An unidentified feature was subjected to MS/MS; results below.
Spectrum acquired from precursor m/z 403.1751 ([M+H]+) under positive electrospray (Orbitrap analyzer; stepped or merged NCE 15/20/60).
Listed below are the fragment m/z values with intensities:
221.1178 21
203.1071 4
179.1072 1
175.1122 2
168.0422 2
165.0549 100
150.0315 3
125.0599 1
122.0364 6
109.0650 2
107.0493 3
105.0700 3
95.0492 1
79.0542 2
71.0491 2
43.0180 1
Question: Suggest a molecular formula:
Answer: C22H26O7
Question: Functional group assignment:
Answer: ester; ketone; phenol; alcohol; methoxy; benzene ring
Question: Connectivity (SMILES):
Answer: CCCC1=CC2=C(CO1)C(=O)C(C)(O)C(OC(=O)c1c(C)cc(OC)cc1O)C2
